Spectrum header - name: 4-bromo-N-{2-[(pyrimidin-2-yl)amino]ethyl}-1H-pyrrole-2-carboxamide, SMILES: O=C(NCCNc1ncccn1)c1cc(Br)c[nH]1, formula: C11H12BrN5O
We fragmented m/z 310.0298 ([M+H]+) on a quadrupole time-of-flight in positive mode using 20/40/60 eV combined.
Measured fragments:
- 122.072 100.0 "C6H8N3+"
- 139.098 42.3 "C6H11N4+"
- 165.078 17.3 "C7H9N4O+"
- 171.940 25.0 "C5H3BrNO+"
- 214.982 31.2 "C7H8BrN2O+"
- 310.030 17.1 "C11H13BrN5O+"
